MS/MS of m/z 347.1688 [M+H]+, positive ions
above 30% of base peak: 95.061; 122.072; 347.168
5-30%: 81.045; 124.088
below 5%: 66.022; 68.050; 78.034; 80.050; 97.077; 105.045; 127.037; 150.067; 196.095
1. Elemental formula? C18H20F2N4O
2. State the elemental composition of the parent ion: C18H21F2N4O+
3. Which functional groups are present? amide, benzene ring, piperidine, pyrimidine, aryl fluoride
4. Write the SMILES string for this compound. CNc1nc(C)cc(C(=O)N2CCC(c3ccc(F)c(F)c3)CC2)n1
5. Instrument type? Bruker timsTOF Pro 2
6. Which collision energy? 20/40/60 eV combined
7. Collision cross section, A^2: 191.4
